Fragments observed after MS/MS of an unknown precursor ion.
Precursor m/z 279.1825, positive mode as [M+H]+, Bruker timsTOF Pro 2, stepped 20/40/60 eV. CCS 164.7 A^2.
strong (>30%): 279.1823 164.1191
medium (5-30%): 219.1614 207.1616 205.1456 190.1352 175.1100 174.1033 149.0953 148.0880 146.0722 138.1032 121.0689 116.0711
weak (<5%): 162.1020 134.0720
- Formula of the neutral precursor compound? C14H22N4O2
- Translate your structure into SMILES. COCC(=O)N1CCN(c2nccc(C(C)C)n2)CC1
- Structure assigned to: 2-methoxy-1-{4-[4-(propan-2-yl)pyrimidin-2-yl]piperazin-1-yl}ethan-1-one
